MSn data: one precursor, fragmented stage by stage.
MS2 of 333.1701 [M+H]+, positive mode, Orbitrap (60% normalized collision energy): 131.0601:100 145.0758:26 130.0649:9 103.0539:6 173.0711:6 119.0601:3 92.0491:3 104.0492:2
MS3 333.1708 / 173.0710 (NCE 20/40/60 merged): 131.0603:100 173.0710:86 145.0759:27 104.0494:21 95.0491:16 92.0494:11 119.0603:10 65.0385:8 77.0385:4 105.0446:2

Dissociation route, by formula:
C20H21N4O+, minus C10H12N2 gives C10H9N2O+
{"formula": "C20H20N4O", "smiles": "CC(c1cccc(C#N)c1)N(C)C(=O)CCc1[nH]nc2ccccc12", "name": "N-[1-(3-cyanophenyl)ethyl]-3-(1H-indazol-3-yl)-N-methylpropanamide"}
